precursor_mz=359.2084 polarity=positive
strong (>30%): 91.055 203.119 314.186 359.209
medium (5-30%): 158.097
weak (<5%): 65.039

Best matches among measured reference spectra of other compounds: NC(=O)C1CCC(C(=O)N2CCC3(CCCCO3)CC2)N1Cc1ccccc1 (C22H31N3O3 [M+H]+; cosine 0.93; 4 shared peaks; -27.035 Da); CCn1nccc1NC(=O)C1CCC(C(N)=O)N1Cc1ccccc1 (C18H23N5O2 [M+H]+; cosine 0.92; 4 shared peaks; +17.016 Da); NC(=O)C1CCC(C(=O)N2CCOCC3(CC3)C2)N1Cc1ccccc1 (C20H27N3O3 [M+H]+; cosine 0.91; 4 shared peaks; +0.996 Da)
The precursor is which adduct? [M+H]+
Molecular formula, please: C19H26N4O3
Deduce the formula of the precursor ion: C19H27N4O3+
What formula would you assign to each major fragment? 314.186 C18H24N3O2+; 203.119 C12H15N2O+; 158.097 C11H12N+; 91.055 C7H7+
Functional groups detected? amide; lactam; tertiary amine; benzene ring; pyrrolidine
Which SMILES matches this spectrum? C1CN(C)C(=O)CCN1C(=O)C1CCC(C(N)=O)N1Cc1ccccc1
Title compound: rac-(2R,5S)-1-benzyl-5-(4-methyl-5-oxo-1,4-diazepane-1-carbonyl)pyrrolidine-2-carboxamide
MS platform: Bruker timsTOF Pro 2
Which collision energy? stepped 20/40/60 eV
Collision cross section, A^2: 180.8
